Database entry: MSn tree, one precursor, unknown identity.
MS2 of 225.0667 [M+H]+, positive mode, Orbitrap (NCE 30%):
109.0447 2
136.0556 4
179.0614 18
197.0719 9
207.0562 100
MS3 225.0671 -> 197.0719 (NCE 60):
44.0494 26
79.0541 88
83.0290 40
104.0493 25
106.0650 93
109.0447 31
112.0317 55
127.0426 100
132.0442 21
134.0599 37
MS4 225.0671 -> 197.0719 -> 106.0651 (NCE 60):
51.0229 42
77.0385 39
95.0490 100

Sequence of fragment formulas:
C10H10FN2O3+ -(CO)-> C9H10FN2O2+ -(C2H2FNO2)-> C7H8N+
Question: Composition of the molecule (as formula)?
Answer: C10H9FN2O3
Question: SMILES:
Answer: O=C(O)c1cc(N2CCNC2=O)ccc1F
